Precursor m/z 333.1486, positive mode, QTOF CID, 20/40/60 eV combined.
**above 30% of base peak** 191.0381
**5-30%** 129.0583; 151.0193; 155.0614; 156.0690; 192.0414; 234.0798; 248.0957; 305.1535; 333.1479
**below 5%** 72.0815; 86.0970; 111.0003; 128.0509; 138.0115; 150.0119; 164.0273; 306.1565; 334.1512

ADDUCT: [M+H]+
NEUTRAL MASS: 332.1404
PRECURSOR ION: C17H22ClN4O+
FRAGMENTS: 305.1535 C16H22ClN4+; 248.0957 C13H15ClN3+; 234.0798 C12H13ClN3+; 191.0381 C10H8ClN2+; 156.0690 C10H8N2+
NEUTRAL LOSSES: CO (carbon monoxide) to 305.1535
FORMULA: C17H21ClN4O
RDBE: 9
GROUPS: lactam; tertiary amine; benzene ring; pyrazole; aryl chloride
SMILES: CCN1CCCN(Cc2ccn(-c3ccc(Cl)cc3)n2)CC1=O
